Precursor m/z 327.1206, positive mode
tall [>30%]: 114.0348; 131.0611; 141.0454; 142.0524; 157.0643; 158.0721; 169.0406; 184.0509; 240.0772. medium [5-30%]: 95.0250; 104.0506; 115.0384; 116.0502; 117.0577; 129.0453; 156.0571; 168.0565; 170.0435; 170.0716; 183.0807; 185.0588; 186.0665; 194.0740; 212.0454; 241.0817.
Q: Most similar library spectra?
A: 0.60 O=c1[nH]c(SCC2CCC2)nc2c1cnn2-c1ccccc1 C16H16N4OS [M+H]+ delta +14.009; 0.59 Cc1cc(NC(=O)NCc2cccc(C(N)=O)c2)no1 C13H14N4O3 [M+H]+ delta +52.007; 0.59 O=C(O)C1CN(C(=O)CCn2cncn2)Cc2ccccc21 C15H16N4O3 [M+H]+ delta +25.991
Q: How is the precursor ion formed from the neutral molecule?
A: [M+H]+
Q: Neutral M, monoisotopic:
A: 326.1127
Q: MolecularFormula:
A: C15H14N6O3
Q: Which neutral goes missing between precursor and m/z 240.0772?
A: C2H5N3O
Q: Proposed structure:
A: O=C(CCn1cncn1)Nc1cccc(-n2ccc(C(=O)O)n2)c1
Q: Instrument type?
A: Bruker timsTOF Pro 2
Q: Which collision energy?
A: 60 eV
Q: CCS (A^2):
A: 166.7
